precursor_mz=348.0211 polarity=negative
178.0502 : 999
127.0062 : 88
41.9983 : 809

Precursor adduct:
[M-H]-
Formula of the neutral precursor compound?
C15H12ClN3O3S
Which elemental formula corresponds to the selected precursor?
C15H11ClN3O3S-
Chemical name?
N-[(5-chloropyridin-2-yl)carbamothioyl]-2,3-dihydro-1,4-benzodioxine-6-carboxamide
SMILES:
O=C(NC(=S)Nc1ccc(Cl)cn1)c1ccc2c(c1)OCCO2
Instrument:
Orbitrap ID-X, MSn scans merged into one pseudo-MS2
Energy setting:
stepped or merged NCE 20/30/40/60
